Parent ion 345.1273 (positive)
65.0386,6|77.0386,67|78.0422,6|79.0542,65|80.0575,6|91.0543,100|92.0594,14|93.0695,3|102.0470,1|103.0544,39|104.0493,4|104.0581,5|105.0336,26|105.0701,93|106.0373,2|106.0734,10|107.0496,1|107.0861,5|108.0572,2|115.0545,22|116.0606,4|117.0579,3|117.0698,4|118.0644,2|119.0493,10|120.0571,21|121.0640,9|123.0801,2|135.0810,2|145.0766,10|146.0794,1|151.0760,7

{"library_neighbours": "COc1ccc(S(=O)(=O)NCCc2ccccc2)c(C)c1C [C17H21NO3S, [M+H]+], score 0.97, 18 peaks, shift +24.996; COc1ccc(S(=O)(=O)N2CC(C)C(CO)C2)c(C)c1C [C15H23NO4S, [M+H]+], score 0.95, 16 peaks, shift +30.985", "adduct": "[M+H]+", "formula": "C18H20N2O3S", "smiles": "c1(OC)ccc(S(=O)(=O)N2CCN=C2c2ccccc2)c(C)c1C", "instrument": "Bruker timsTOF Pro 2", "collision_energy": "60 eV", "ccs": "174.0"}
